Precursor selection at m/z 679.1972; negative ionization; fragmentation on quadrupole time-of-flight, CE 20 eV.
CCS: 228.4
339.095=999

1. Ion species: [2M-H]-
2. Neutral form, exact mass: 340.1028
3. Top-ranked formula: C14H20N4O2S2
4. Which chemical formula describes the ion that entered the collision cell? C28H39N8O4S4-
